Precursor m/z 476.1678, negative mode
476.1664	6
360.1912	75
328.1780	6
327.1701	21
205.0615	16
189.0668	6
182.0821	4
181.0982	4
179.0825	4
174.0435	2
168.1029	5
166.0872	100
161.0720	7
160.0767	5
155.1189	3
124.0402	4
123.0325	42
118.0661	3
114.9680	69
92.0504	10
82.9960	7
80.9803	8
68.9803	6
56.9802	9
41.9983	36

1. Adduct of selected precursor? [M-H]-
2. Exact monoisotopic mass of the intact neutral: 477.1756
3. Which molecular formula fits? C23H31N3O4S2
4. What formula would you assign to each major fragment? 360.1912 C19H26N3O4-, 327.1701 C19H23N2O3-, 166.0872 C9H12NO2-, 114.9680 C4H3S2-, 41.9983 CNO-
5. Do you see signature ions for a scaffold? 41.9983 = cyanate
6. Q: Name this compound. batimastat
7. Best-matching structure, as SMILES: CNC(=O)C(Cc1ccccc1)NC(=O)C(CC(C)C)C(CSc1cccs1)C(=O)NO
8. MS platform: Orbitrap ID-X, MSn scans merged into one pseudo-MS2
9. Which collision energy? NCE 20/30/40/60 merged
